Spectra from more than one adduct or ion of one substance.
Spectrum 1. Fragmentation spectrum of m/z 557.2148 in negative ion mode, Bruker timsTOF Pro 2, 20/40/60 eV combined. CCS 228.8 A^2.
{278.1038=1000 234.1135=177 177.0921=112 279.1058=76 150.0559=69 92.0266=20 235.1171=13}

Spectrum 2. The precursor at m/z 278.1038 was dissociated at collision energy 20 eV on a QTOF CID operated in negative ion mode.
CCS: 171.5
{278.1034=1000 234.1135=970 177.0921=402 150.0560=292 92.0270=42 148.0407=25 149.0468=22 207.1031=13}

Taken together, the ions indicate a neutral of 279.1110 from 557.2148 as [2M-H]-, 279.1111 from 278.1038 as [M-H]-.
Question: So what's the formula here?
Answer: C14H17NO5
Question: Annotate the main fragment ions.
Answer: from the [M-H]- precursor, 234.1135 C13H16NO3-, 177.0921 C11H13O2-, 150.0560 C8H8NO2-, 92.0270 C6H4O-
Question: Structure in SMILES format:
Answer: O=C(O)CNC(=O)c1cccc(OCC2CCCO2)c1
